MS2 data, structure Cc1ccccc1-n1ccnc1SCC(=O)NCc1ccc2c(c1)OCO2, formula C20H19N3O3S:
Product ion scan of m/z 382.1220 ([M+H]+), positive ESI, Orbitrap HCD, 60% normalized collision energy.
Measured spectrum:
231.059 / 6% C12H11N2OS+, 203.064 / 9% C11H11N2S+, 189.048 / 3% C10H9N2S+, 144.081 / 20%, 135.044 / 100% C8H7O2+, 130.065 / 7% C9H8N+, 105.033 / 2% C7H5O+, 95.049 / 3% C6H7O+, 79.054 / 5% C6H7+
